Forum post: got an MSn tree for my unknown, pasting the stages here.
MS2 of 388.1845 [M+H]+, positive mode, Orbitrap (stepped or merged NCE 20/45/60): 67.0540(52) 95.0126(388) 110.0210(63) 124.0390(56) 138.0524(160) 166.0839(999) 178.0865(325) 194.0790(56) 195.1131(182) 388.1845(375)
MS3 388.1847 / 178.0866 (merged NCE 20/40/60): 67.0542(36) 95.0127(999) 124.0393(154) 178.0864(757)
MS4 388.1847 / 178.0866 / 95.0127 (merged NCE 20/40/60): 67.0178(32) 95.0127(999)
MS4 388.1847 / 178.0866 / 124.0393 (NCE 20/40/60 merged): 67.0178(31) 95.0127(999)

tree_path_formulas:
C18H25F3N3O3+, minus C8H13F3N2O gives C10H12NO2+, minus C5H9N gives C5H3O2+
C18H25F3N3O3+, minus C8H13F3N2O gives C10H12NO2+, minus C4H6 gives C6H6NO2+
FORMULA	C18H24F3N3O3
SMILES	O=C(NC1CCN(C(=O)c2ccco2)CC1)C1CCCN(CC(F)(F)F)C1
NAME	N-[1-(furan-2-carbonyl)piperidin-4-yl]-1-(2,2,2-trifluoroethyl)piperidine-3-carboxamide
